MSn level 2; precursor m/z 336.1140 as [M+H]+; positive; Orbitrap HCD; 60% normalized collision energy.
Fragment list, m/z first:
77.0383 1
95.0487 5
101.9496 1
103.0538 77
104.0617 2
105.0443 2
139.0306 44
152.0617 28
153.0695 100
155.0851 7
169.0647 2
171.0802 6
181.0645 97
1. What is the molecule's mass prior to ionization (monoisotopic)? 335.1077
2. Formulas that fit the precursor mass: C10H16F2N7O2P (-1.2 ppm), C22H13N3O (+2.6 ppm), C21H18ClNO (-2.9 ppm), C9H23FN3O5PS (-3.8 ppm), C14H23ClNO4P (+4.2 ppm); 37 CHNOPSFCl formulas within 5 ppm
3. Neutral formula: C21H18ClNO
4. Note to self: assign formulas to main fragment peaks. 181.0645 C13H9O+, 155.0851 C12H11+, 153.0695 C12H9+, 152.0617 C12H8+, 139.0306 C8H8Cl+, 103.0538 C8H7+
5. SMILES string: O=C(NCCc1cccc(Cl)c1)c1ccc(-c2ccccc2)cc1
